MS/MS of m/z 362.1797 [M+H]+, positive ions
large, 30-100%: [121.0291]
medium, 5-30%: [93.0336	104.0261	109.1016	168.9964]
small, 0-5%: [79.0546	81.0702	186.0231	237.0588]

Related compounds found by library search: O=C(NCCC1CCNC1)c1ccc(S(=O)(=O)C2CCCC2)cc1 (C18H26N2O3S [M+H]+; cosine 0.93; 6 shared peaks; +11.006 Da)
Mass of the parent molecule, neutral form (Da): 361.1712
Formula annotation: C20H27NO3S
Fragment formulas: 168.9964 C7H5O3S+; 109.1016 C8H13+; 104.0261 C7H4O+; 93.0336 C6H5O+; 81.0702 C6H9+
2D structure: O=C(NCC1(C2CC2)CCC1)c1ccc(S(=O)(=O)C2CCCC2)cc1
MS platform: Bruker timsTOF Pro 2
Which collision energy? 60 eV
Collision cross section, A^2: 196.5
